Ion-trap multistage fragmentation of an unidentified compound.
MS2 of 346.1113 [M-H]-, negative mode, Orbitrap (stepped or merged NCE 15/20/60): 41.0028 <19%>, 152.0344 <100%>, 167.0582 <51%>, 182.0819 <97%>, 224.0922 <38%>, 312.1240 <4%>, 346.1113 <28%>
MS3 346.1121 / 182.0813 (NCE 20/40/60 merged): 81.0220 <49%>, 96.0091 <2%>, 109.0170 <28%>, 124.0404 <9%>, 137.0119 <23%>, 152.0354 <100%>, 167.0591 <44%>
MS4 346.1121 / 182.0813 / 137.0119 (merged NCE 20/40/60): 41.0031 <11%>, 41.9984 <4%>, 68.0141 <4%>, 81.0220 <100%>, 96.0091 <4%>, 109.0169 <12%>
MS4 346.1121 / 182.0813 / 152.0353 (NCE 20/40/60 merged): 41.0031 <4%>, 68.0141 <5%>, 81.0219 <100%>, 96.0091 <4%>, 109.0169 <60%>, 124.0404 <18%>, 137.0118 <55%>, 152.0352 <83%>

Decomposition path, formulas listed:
C18H20NO4S-, minus C9H8OS gives C9H12NO3-, minus C3H9 gives C6H3NO3-
C18H20NO4S-, minus C9H8OS gives C9H12NO3-, minus C2H6 gives C7H6NO3-
Formula	C18H21NO4S
Smiles	COc1cc(NC(=O)CSCc2ccccc2)cc(OC)c1OC
